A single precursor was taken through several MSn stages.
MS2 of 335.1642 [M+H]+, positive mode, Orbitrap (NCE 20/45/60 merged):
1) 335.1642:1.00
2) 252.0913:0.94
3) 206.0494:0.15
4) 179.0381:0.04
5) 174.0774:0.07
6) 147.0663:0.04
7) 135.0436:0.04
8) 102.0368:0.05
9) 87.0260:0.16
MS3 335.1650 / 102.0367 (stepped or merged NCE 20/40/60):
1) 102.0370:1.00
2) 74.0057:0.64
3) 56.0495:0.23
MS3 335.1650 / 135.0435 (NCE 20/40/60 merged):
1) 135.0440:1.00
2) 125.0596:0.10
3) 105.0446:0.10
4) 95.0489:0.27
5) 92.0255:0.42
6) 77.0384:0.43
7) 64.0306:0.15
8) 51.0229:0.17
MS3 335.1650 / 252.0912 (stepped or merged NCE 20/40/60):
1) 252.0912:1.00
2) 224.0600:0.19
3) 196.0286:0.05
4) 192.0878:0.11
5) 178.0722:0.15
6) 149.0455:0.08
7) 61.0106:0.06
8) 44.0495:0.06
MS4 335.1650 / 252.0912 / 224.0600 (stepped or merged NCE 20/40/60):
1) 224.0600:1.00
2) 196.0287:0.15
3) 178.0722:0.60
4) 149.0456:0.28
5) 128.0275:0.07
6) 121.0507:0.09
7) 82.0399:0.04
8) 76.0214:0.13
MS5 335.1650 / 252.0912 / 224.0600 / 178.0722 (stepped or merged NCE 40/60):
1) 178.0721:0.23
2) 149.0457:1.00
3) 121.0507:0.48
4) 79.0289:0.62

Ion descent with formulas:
C15H23N6OS+, minus C11H15N5O gives C4H8NS+
Deduce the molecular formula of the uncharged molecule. C15H22N6OS. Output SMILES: CCN(CC)C(=O)c1nc(N2CCSCC2)c2cnn(C)c2n1. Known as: N,N-DIETHYL-1-METHYL-4-(THIOMORPHOLIN-4-YL)-1H-PYRAZOLO[3,4-D]PYRIMIDINE-6-CARBOXAMIDE.
